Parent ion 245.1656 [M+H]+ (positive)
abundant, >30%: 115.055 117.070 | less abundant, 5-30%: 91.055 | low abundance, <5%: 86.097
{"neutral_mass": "244.1576", "candidate_formulas": "C12H21FN2O2 (-1.6 ppm), C15H20N2O (+3.1 ppm), C13H25O2P (-3.7 ppm), C10H20F4N2 (+8.4 ppm), C8H17FN8 (+9.4 ppm); 6 CHNOPSFCl formulas within 10 ppm", "formula": "C15H20N2O", "precursor_ion": "C15H21N2O+", "fragments": "117.070 C9H9+; 115.055 C9H7+; 91.055 C7H7+", "rdbe": "7", "smiles": "O=C(NCCC1CC1)NC1Cc2ccccc2C1", "instrument": "Bruker timsTOF Pro 2", "collision_energy": "40 eV", "ccs": "157.8"}
